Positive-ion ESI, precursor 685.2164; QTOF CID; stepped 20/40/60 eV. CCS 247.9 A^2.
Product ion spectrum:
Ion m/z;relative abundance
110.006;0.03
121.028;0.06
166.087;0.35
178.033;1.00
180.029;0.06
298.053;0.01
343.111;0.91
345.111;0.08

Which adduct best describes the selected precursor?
[2M+H]+
Neutral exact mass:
342.1038
Suggest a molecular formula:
C18H18N2O3S
Fragmentation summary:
343.111 C18H19N2O3S+; 178.033 C9H8NOS+; 166.087 C9H12NO2+; 121.028 C7H5O2+
What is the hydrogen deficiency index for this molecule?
11
Annotated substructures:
amide; benzene ring; thiophene
Translate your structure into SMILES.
Cc1oc(-c2ccsc2)nc1COc1ccc(C(=O)N(C)C)cc1
So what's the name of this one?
N,N-dimethyl-4-{[5-methyl-2-(thiophen-3-yl)-1,3-oxazol-4-yl]methoxy}benzamide
